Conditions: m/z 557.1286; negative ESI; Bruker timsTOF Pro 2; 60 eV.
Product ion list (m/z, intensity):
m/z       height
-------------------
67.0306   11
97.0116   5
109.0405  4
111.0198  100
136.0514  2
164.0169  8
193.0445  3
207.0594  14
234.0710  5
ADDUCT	[2M-H]-
NEUTRAL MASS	279.0678
FORMULA	C12H13N3O3S
PRECURSOR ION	C24H25N6O6S2-
SMILES	Cc1csc(C(=O)NCCn2cnc(C(=O)O)c2)c1
